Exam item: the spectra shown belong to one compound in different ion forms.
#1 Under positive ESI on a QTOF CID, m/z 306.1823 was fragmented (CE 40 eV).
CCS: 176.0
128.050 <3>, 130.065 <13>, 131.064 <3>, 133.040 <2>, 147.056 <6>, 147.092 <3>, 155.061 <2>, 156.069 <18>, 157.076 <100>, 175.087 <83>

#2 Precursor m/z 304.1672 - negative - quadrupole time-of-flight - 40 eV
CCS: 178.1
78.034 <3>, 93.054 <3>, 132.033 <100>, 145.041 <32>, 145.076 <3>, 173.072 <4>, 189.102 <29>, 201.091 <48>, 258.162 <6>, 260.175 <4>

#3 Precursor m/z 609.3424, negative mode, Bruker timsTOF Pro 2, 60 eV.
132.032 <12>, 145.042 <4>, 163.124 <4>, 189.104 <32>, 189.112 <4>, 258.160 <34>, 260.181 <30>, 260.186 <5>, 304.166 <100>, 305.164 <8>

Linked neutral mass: 305.1750 from 306.1823 as [M+H]+, 305.1745 from 304.1672 as [M-H]-, 305.1748 from 609.3424 as [2M-H]-
FORMULA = C16H23N3O3
FRAGMENTS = from the [2M-H]- precursor, 304.166 C16H22N3O3-, 258.160 C15H20N3O-, 189.104 C11H13N2O-, 163.124 C10H15N2-, 145.042 C8H5N2O-
SMILES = CC(C)CC(NC(=O)c1cccnc1N1CCCC1)C(=O)O
NAME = (2R)-4-methyl-2-{[2-(pyrrolidin-1-yl)pyridin-3-yl]formamido}pentanoic acid
